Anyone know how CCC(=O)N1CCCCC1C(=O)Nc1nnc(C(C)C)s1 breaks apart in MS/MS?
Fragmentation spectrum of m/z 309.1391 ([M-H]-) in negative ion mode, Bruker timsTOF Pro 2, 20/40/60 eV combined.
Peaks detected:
TALL: 152.083, 208.109, 253.112, 309.139 | SHORT: 142.044
CCS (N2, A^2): 180.3
